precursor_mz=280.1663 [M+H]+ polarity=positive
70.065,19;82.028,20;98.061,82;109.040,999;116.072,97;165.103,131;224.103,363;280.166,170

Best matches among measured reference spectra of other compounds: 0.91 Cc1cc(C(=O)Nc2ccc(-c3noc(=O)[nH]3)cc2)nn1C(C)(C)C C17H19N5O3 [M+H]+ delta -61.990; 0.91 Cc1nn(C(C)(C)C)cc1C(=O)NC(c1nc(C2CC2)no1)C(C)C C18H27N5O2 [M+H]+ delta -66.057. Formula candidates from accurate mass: C11H22FN3O4 (-1.5 ppm), C14H21N3O3 (+2.6 ppm), C12H18FN7 (-6.3 ppm), C8H22N7O2P (+6.3 ppm), C14H24ClF2N (+8.9 ppm); 11 CHNOPSFCl formulas within 10 ppm. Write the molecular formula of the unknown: C14H21N3O3. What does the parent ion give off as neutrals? C4H8 (butene) to 224.103. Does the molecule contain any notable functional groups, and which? carboxylic acid; amide; pyrrolidine; pyrazole. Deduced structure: Cc1c(C(=O)N2CCC(C(=O)O)C2)cnn1C(C)(C)C. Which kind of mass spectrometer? Bruker timsTOF Pro 2. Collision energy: stepped 20/40/60 eV. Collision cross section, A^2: 166.8.
